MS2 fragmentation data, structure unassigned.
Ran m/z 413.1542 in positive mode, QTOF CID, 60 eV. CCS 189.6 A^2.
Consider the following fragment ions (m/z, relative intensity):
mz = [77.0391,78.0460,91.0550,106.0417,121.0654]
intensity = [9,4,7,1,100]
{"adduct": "[M+H]+", "precursor_ion": "C22H25N2O4S+", "fragments": "121.0654 C8H9O+, 91.0550 C7H7+, 78.0460 C6H6+, 77.0391 C6H5+", "formula": "C22H24N2O4S", "rdbe": "12", "groups": "methoxy, tertiary amine, benzene ring", "smiles": "C1CC(N(Cc2ccc(OC)cc2)Cc2ncc(-c3ccccc3)o2)CS1(=O)=O"}
